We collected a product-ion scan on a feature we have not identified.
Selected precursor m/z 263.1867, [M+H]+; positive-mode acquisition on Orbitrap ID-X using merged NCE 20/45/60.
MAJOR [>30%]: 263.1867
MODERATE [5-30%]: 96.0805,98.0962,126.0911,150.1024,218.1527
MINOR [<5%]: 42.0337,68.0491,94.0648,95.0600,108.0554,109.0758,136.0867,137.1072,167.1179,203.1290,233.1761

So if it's [M+H]+, the molecule itself is 263.1867 - 1.0073 = 262.1794 Da.
Within 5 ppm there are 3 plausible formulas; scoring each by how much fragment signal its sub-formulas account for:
C14H22N4O +0.2 ppm, 100%
C14H30S2 +2.0 ppm, 0%
C11H23FN4O2 -4.1 ppm, 52%
Fragment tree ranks C14H22N4O first (+0.2 ppm, RDBE 6).
Assigned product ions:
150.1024 C8H12N3+, loss of C6H11NO
136.0867 C7H10N3+, loss of C7H13NO
126.0911 C7H12NO+, loss of C7H11N3
98.0962 C6H12N+, loss of C8H11N3O
96.0805 C6H10N+, loss of C8H13N3O
Verdict: CC1CN(C2COC2)CC(C)N1c1ccc(N)nc1 (formula C14H22N4O).
